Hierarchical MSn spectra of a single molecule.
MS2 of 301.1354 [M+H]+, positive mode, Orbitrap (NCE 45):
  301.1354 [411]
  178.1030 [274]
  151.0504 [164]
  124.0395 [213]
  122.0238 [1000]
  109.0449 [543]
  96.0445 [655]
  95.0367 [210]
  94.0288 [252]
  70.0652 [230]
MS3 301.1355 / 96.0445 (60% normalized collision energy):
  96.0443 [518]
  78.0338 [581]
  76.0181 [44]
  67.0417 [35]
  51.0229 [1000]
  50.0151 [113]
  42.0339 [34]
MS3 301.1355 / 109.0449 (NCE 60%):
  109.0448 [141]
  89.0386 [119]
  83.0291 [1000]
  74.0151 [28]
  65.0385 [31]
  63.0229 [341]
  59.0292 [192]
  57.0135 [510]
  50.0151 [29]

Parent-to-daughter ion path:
C17H18FN2O2+, minus C12H12FNO gives C5H6NO+
C17H18FN2O2+, minus C10H12N2O2 gives C7H6F+
Predicted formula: C17H17FN2O2
Structure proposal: O=C(c1cc[nH]c(=O)c1)N1CCC(Cc2ccc(F)cc2)C1
